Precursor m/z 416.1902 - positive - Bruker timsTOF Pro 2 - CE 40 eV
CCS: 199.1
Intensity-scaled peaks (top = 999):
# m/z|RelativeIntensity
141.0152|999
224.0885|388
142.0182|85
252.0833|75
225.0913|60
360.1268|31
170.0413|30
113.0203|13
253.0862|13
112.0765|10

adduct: [M+H]+
formula: C21H23F2N5O2
fragments: 360.1268 C17H16F2N5O2+; 252.0833 C13H12F2NO2+; 224.0885 C12H12F2NO+; 141.0152 C7H3F2O+
smiles: CC(C)(C)n1cc(C#N)c(NC(=O)C2CCN(C(=O)c3ccc(F)cc3F)CC2)n1
